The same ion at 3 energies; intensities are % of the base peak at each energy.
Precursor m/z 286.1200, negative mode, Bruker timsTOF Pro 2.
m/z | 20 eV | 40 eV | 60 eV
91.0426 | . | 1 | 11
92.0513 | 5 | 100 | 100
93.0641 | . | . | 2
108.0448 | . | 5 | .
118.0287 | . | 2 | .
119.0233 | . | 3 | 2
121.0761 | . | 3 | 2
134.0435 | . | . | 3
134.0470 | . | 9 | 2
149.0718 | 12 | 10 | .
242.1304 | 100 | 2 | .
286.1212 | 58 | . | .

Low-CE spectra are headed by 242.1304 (C14H16N3O-); high-CE spectra are headed by 92.0513 (C6H6N-).
ADDUCT: [M-H]-
FRAGMENTS: 242.1304 C14H16N3O-; 149.0718 C8H9N2O-; 92.0513 C6H6N-; 91.0426 C6H5N-
FORMULA: C15H17N3O3
NAME: 4-[2-(1,3,5-trimethyl-1H-pyrazol-4-yl)acetamido]benzoic acid
SMILES: Cc1nn(C)c(C)c1CC(=O)Nc1ccc(C(=O)O)cc1
